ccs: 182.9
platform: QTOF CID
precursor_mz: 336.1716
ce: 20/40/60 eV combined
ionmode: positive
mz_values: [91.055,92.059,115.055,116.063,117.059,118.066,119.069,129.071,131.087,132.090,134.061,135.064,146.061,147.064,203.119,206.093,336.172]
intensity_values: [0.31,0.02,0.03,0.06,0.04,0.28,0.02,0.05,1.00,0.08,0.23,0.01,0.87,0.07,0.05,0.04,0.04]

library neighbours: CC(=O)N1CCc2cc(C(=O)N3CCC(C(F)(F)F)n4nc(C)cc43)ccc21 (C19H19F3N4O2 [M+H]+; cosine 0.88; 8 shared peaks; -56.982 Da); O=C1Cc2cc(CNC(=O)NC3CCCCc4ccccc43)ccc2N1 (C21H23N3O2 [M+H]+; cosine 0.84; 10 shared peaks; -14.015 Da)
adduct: [M+H]+
candidate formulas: C20H21N3O2 (+2.8 ppm), C15H27FNO4P (-5.5 ppm), C16H27ClFNO3 (-6.0 ppm), C17H25N3O2S (-7.2 ppm), C13H18FN9O (+7.4 ppm); 36 CHNOPSFCl formulas within 10 ppm
formula: C20H21N3O2
fragments: 203.119 C12H15N2O+, 146.061 C9H8NO+, 134.061 C8H8NO+, 131.087 C10H11+, 129.071 C10H9+, 118.066 C8H8N+, 116.063 C9H8+, 91.055 C7H7+
rdbe: 12
smiles: O=C1Cc2cc(CNC(=O)NC3CCCc4ccccc43)ccc2N1
